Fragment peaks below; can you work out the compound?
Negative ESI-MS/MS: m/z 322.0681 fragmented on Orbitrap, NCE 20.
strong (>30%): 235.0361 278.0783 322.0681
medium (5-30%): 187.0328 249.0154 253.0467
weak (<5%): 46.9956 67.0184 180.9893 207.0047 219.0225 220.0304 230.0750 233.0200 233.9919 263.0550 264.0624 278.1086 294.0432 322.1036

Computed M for [M-H]-: 322.0681 + 1.0073 = 323.0754
Even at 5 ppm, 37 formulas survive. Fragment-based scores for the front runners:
C13H19ClFNO3S -1.4 ppm, 96%
C14H17N3O2S2 -2.6 ppm, 99%
C8H16F3N3O5S -2.8 ppm, 99%
C10H14FN3O8 -3.5 ppm, 94%
Result: C14H17N3O2S2 (-2.6 ppm, RDBE 8). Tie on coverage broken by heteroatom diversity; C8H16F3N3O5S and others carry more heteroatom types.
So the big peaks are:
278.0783 C13H16N3S2-, loss of carbon dioxide (CO2)
249.0154 C11H9N2OS2-, loss of C3H7NO
235.0361 C11H11N2S2-, loss of C3H5NO2
233.9919 C10H6N2OS2-, loss of C4H10NO
207.0047 C9H7N2S2-, loss of C5H9NO2
187.0328 C10H7N2S-, loss of C4H9NO2S
180.9893 C7H5N2S2-, loss of C7H11NO2
So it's n1c(SC)nc2sc3c(c2c1N(C)CC(=O)O)CCCC3, which fits C14H17N3O2S2.
